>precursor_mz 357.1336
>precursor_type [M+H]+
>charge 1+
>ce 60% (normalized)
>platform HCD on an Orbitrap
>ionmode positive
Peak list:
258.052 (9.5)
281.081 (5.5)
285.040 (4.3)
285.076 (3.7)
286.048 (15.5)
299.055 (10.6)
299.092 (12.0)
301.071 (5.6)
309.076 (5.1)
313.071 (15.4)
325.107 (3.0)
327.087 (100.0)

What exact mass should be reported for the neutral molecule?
356.1260
So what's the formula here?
C20H20O6
State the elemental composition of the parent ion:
C20H21O6+
Top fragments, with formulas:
327.087 C18H15O6+, 313.071 C17H13O6+, 286.048 C15H10O6+
Anyone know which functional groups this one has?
ketone; phenol; methoxy; benzene ring
Output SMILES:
CC1(C)c2c(O)c3c4c(c(O)cc(C)c4c2OC1C)C(=O)C(OC)=C3O
Putative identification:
(+/-)-Deoxyherqueinone
